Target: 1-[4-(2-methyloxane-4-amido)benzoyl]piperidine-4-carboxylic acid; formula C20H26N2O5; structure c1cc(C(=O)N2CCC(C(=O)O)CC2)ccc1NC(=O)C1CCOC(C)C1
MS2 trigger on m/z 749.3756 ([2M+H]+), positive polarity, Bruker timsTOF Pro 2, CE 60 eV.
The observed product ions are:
	m=120.0454 i=10
	m=246.1136 i=100
	m=249.1247 i=9
	m=375.1927 i=38
